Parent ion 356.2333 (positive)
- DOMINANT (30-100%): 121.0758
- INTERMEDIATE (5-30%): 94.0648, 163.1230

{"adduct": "[M+H]+", "formula": "C21H29N3O2", "fragments": "163.1230 C10H15N2+; 121.0758 C7H9N2+; 94.0648 C6H8N+", "groups": "amide, benzene ring, pyrazole", "smiles": "CC(C)Oc1cccc(CC(=O)NC2CCCc3cn(C(C)C)nc32)c1", "instrument": "Orbitrap ID-X", "collision_energy": "NCE 60%"}
